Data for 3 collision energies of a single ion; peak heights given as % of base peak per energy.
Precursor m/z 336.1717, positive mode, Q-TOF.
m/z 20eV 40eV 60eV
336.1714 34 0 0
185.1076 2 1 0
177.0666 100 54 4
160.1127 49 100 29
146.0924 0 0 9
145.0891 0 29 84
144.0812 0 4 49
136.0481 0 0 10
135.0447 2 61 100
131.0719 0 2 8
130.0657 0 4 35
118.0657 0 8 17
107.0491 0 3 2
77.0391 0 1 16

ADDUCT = [M+H]+
FRAGMENTS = 177.0666 C9H9N2O2+; 160.1127 C11H14N+; 145.0891 C10H11N+; 144.0812 C10H10N+; 130.0657 C9H8N+; 118.0657 C8H8N+; 77.0391 C6H5+
FORMULA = C20H21N3O2
SMILES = COc1ccccc1-c1nnc(CNc2cccc3c2CCCC3)o1
